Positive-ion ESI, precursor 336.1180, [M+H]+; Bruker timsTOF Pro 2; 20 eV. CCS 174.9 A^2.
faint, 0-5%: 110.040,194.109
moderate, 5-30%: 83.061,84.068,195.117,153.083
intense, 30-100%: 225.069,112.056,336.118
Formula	C16H18FN3O2S
Smiles	O=S(=O)(c1ccccc1)N1CCN(Cc2cncc(F)c2)CC1
Name	1-(benzenesulfonyl)-4-[(5-fluoropyridin-3-yl)methyl]piperazine
